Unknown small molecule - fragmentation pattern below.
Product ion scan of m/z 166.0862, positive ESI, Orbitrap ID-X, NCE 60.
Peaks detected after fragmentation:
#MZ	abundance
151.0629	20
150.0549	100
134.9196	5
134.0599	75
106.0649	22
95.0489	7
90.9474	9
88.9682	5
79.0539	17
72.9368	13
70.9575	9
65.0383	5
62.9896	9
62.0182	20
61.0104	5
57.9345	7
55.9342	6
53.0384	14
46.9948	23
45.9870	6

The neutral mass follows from [M+H-H2O]+ as 166.0862 + 17.0033 = 183.0895 Da.
Mass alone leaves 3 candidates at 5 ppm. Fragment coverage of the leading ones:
C9H13NO3 -0.3 ppm, 69%
C4H14ClN5O +4.4 ppm, 0%
For C9H13NO3, m/z 134.0599 corresponds to C8H8NO+; C4H14ClN5O offers no such fragment.
Going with C9H13NO3 here - most fragments fit it, -0.3 ppm off, RDBE 4.
Explaining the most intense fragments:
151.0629 C8H9NO2+, loss of CH3
150.0549 C8H8NO2+, loss of CH4
134.0599 C8H8NO+, loss of CH4O
106.0649 C7H8N+, loss of C2H4O2
95.0489 C6H7O+, loss of C3H5NO
65.0383 C5H5+, loss of C4H7NO2
53.0384 C4H5+, loss of C5H7NO2
What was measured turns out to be O=C(O)C1(C(=O)NC2CC2)CCC1, i.e. C9H13NO3.
